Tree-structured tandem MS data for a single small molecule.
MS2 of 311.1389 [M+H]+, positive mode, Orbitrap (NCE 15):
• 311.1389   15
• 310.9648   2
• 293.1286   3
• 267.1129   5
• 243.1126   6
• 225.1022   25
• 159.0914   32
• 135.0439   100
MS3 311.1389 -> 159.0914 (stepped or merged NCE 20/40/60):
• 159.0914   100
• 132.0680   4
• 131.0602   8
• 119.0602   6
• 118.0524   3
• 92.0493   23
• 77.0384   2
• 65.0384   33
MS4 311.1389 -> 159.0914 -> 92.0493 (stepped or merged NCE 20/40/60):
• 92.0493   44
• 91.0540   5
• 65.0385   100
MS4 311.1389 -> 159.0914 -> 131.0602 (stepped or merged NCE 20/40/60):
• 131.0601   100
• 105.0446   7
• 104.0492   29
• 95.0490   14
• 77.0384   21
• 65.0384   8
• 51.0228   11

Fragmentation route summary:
C18H19N2O3+ -(C8H8O3)-> C10H11N2+ -(C4H5N)-> C6H6N+
C18H19N2O3+ -(C8H8O3)-> C10H11N2+ -(C2H4)-> C8H7N2+
1. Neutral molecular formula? C18H18N2O3
2. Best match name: 5-(3-methoxybenzoyl)-4-methyl-1,3,4,5-tetrahydro-2H-1,5-benzodiazepin-2-one
3. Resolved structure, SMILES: COc1cccc(C(=O)N2c3ccccc3NC(=O)CC2C)c1
